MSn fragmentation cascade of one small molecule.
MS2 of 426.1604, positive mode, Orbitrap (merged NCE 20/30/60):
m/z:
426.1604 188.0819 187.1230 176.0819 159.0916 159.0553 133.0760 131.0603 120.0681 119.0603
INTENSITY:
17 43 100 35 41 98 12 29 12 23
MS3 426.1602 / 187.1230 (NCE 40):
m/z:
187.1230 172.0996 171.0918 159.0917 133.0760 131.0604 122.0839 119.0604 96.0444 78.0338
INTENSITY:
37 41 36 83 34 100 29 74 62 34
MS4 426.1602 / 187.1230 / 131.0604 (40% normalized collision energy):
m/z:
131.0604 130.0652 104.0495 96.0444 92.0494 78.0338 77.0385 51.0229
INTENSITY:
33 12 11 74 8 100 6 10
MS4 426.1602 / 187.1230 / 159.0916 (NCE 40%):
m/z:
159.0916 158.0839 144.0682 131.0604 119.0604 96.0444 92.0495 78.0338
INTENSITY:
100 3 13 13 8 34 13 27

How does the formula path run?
C21H24N5O3S+, minus C9H9N3O3S gives C12H15N2+, minus C4H8 gives C8H7N2+
C21H24N5O3S+, minus C9H9N3O3S gives C12H15N2+, minus C2H4 gives C10H11N2+
1. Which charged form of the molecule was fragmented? [M+H]+
2. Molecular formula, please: C21H23N5O3S
3. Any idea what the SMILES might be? Cc1nc2ccccn2c1C(=O)N1CCC(N2c3ccccc3N(C)S2(=O)=O)CC1
